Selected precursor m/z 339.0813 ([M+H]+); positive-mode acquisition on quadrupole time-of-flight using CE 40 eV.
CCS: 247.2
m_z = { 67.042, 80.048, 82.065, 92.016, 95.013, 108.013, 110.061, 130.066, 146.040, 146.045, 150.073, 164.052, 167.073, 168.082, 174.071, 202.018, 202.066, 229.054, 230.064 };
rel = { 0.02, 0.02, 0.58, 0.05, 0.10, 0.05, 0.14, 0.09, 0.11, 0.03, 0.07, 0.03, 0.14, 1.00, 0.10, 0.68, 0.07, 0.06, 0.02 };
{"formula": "C15H15FN2O4S", "smiles": "CN(C)S(=O)(=O)c1cc(C(=O)N2CCc3ccc(F)cc32)co1", "name": "4-(6-fluoro-2,3-dihydro-1H-indole-1-carbonyl)-N,N-dimethylfuran-2-sulfonamide"}
